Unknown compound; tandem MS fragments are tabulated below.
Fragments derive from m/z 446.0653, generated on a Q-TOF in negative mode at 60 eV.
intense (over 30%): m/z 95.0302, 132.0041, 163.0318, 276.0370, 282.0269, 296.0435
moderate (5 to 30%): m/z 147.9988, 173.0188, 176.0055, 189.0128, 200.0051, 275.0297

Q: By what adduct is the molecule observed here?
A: [M-H]-
Q: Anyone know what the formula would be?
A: C20H18FN3O4S2
Q: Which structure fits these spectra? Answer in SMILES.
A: O=C(Nc1nc(-c2ccc(S(=O)(=O)N3CCOCC3)cc2)cs1)c1ccccc1F
Q: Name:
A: 2-fluoro-N-{4-[4-(morpholine-4-sulfonyl)phenyl]-1,3-thiazol-2-yl}benzamide
